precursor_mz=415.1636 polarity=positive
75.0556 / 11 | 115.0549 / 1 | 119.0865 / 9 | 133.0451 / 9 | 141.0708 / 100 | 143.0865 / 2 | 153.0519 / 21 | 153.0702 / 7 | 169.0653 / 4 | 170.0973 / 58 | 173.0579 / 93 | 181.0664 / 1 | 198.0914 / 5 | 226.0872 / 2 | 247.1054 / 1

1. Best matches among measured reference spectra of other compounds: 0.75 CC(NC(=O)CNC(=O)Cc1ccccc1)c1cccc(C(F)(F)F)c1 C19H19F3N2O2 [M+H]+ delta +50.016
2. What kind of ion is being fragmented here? [M+H]+
3. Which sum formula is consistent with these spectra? C23H21F3N2O2
4. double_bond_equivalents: 13
5. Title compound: 2-[2-(naphthalen-1-yl)acetamido]-N-{1-[3-(trifluoromethyl)phenyl]ethyl}acetamide
6. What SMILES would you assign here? CC(NC(=O)CNC(=O)Cc1cccc2ccccc12)c1cccc(C(F)(F)F)c1
7. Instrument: Bruker timsTOF Pro 2
8. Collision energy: 40 eV
9. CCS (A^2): 204.3
